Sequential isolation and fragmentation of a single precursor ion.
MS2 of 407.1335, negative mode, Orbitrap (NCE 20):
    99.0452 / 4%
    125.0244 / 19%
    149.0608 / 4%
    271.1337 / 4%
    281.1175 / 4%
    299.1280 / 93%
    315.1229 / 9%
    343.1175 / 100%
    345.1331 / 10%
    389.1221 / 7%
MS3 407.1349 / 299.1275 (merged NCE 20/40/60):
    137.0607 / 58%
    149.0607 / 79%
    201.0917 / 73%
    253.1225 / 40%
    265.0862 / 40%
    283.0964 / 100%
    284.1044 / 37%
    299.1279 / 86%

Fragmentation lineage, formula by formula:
C20H23O9-, minus C2H4O5 gives C18H19O4-
Adduct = [M-H]-
Formula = C20H24O9
Class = Lipids and lipid-like molecules > Prenol lipids > Terpene lactones
Smiles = C=C1C(O)C2(O)OCC34C(CC5C(C)=CC(=O)C(O)C5(C)C23)OC(=O)C(O)C14O
Name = Eurycomanone
Reported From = Eurycoma longifolia
